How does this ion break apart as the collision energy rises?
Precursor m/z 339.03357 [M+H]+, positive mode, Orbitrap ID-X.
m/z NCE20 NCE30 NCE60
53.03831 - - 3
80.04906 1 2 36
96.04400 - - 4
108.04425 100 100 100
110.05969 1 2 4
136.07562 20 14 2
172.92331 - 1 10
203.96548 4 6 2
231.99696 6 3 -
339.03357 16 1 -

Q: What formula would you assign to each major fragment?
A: 136.07562 C8H10NO+, 108.04425 C6H6NO+, 80.04906 C5H6N+
Q: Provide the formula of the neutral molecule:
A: C14H15BrN2O3
Q: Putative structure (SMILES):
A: CCOc1ncccc1CN(C)C(=O)c1ccc(Br)o1
Q: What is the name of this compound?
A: 5-BROMO-N-[(2-ETHOXYPYRIDIN-3-YL)METHYL]-N-METHYLFURAN-2-CARBOXAMIDE
